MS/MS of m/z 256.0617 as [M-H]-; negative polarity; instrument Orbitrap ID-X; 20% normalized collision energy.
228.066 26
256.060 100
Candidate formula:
C14H11NO4
Major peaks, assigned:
228.066 C13H10NO3-
Output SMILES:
O=Cc1cc(Cc2ccccc2)cc([N+](=O)[O-])c1O
